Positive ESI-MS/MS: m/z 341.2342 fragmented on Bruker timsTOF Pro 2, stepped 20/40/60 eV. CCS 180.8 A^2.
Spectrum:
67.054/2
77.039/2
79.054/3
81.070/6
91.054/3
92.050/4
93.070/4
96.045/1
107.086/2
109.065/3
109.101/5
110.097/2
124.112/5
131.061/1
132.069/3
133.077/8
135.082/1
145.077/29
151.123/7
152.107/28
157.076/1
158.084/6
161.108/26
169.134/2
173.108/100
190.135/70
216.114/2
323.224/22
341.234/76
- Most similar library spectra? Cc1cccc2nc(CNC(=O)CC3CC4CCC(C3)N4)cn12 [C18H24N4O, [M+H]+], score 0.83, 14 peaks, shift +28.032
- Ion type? [M+H]+
- Neutral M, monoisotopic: 340.2263
- What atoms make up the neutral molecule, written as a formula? C20H28N4O
- Fragmentation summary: 190.135 C11H16N3+, 173.108 C11H13N2+, 161.108 C10H13N2+, 152.107 C9H14NO+, 145.077 C9H9N2+
- Which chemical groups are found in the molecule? amide, secondary amine, benzene ring, piperidine, pyrrolidine, imidazole
- Structural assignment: CCn1c(CCNC(=O)CC2CC3CCC(C2)N3)nc2ccccc21
